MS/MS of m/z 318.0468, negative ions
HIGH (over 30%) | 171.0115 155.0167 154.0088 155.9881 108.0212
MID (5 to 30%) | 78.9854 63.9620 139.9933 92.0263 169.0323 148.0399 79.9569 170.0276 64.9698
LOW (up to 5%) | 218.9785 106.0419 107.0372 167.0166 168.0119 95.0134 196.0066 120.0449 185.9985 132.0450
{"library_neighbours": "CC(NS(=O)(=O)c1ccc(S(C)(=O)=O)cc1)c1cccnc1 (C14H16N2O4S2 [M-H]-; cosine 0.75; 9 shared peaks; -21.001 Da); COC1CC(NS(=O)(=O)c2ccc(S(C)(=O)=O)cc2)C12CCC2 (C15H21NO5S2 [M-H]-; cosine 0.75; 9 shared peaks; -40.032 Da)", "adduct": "[M-H]-", "formula": "C12H17NO5S2", "fragments": "155.0167 C7H7O2S-, 154.0088 C7H6O2S-, 139.9933 C6H4O2S-, 78.9854 CH3O2S-, 63.9620 O2S-", "smiles": "CS(=O)(=O)c1ccc(S(=O)(=O)NC2(CO)CCC2)cc1", "instrument": "Orbitrap ID-X", "collision_energy": "NCE 60%"}
